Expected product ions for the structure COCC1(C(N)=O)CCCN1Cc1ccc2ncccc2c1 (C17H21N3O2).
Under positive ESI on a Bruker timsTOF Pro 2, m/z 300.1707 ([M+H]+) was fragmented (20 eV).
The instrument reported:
300.171 63 C17H22N3O2+
268.145 10 C16H18N3O+
255.150 86 C16H19N2O+
157.098 4 C7H13N2O2+
144.080 7 C10H10N+
142.066 100 C10H8N+
114.092 7 C6H12NO+
112.076 2 C6H10NO+
CCS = 172.0
